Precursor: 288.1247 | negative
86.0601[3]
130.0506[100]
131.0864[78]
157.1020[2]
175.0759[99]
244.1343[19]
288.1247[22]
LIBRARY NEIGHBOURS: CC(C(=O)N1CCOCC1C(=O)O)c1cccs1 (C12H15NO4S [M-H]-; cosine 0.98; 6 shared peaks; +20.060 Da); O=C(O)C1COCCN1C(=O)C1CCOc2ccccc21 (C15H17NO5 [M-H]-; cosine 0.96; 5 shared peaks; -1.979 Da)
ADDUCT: [M-H]-
FORMULA: C16H19NO4
GROUPS: carboxylic acid, amide, benzene ring, morpholine
SMILES: O=C(O)C1COCCN1C(=O)C1CCCc2ccccc21
NAME: 4-(1,2,3,4-tetrahydronaphthalene-1-carbonyl)morpholine-3-carboxylic acid
INSTRUMENT: Bruker timsTOF Pro 2
COLLISION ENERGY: 20 eV
CCS: 181.7
